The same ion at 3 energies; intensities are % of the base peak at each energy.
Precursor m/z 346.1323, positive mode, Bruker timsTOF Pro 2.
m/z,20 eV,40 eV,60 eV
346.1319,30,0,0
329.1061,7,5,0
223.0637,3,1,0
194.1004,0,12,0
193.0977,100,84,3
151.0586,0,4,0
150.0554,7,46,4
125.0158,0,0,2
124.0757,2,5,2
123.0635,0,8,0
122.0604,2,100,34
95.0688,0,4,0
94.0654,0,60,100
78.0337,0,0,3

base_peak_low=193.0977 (C10H13N2O2+); base_peak_high=94.0654 (C6H8N+)
Adduct: [M+H]+
Fragments: 193.0977 C10H13N2O2+, 150.0554 C8H8NO2+, 122.0604 C7H8NO+, 94.0654 C6H8N+
Formula: C18H20ClN3O2
Smiles: Cc1nc(C2CC2)oc1C(=O)N1CCNCC1c1cccc(Cl)c1
